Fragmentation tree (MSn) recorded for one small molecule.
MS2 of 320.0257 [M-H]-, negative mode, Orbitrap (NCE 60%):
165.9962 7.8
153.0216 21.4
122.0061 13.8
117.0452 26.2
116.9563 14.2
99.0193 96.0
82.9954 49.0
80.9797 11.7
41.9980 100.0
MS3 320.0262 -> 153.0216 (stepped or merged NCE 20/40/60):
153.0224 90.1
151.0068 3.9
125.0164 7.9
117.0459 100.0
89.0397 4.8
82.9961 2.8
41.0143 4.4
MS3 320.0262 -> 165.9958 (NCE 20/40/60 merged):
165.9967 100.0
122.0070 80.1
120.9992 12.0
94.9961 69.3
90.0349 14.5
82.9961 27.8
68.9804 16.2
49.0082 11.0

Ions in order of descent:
C14H11ClN3O2S- -(C7H5NO2S)-> C7H6ClN2-
C14H11ClN3O2S- -(C7H7ClN2)-> C7H4NO2S-
- What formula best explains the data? C14H12ClN3O2S
- Inferred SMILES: O=C(CNC(=O)c1cccs1)NN=Cc1cccc(Cl)c1
